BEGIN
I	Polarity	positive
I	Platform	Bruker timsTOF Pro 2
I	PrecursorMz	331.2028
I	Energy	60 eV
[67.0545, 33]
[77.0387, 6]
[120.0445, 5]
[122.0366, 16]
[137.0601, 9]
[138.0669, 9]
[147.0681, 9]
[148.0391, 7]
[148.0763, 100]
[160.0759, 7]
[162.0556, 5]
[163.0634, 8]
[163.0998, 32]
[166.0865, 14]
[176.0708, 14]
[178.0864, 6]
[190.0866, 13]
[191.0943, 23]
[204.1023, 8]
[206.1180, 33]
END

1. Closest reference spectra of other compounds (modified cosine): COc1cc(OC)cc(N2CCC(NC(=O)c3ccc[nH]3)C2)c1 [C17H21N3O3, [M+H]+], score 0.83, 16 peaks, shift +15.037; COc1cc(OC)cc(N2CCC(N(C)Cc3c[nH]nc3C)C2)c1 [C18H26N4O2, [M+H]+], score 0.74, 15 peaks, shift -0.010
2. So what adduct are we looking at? [M+H]+
3. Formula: C19H26N2O3
4. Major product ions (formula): 206.1180 C12H16NO2+, 148.0763 C9H10NO+, 67.0545 C5H7+
5. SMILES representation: COc1cc(OC)cc(N2CCC(NC(=O)CC3C=CCC3)C2)c1
6. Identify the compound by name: 2-(cyclopent-2-en-1-yl)-N-[1-(3,5-dimethoxyphenyl)pyrrolidin-3-yl]acetamide
